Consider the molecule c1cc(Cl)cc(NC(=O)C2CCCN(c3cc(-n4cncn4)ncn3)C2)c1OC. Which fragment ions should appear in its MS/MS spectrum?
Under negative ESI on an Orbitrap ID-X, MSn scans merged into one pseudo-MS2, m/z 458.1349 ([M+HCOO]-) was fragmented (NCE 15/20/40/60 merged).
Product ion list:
140.9979 [52]
156.0219 [15] C7H7ClNO-
160.0618 [3]
161.0572 [3]
167.9849 [36]
187.0727 [31]
206.0372 [3] C11H9ClNO-
243.0996 [14] C11H11N6O-
412.1293 [100] C19H19ClN7O2-
